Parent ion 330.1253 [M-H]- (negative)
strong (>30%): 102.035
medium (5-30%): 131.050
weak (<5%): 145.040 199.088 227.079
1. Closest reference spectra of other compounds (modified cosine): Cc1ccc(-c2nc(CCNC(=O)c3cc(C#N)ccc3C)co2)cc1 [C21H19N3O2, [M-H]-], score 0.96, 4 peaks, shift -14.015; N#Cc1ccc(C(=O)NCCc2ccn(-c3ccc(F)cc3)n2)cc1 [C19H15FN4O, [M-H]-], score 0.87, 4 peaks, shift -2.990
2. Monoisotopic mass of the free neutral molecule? 331.1321
3. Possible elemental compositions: C20H17N3O2 (+1.5 ppm), C18H22NO3P (-3.5 ppm), C16H23ClFNO3 (-7.5 ppm); 54 CHNOPSFCl formulas within 10 ppm
4. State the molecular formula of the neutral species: C20H17N3O2
5. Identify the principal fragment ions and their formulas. 131.050 C9H7O-, 102.035 C7H4N-
6. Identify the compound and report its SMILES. Cc1ccc(-c2nc(CCNC(=O)c3cccc(C#N)c3)co2)cc1
7. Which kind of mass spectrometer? Bruker timsTOF Pro 2
8. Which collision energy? 40 eV
9. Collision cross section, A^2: 191.1
